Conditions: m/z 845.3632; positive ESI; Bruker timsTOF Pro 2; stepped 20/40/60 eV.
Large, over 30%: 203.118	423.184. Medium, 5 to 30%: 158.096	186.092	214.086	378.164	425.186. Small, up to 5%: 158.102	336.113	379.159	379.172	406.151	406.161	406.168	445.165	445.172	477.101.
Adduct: [2M+H]+
Formula: C23H26N4O2S
Rdbe: 13
Groups: amide; aniline nitrogen; nitrile; benzene ring; thiophene
Smiles: CC1CC(C(N)=O)c2ccccc2N1CC(=O)Nc1sc2c(c1C#N)CCCCC2
